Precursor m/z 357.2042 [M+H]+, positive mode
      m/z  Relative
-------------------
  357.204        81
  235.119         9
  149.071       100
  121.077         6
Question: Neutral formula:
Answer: C18H24N6O2
Question: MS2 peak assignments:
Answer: 235.119 C11H15N4O2+; 149.071 C8H9N2O+; 121.077 C7H9N2+
Question: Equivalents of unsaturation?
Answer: 10
Question: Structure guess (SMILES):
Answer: C1CC1c1c(C(=O)N2CCC(c3cc(O)nc(N(C)C)n3)C2)cnn1C
Question: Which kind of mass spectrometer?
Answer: Bruker timsTOF Pro 2
Question: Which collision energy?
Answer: 20 eV
Question: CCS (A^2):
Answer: 183.8
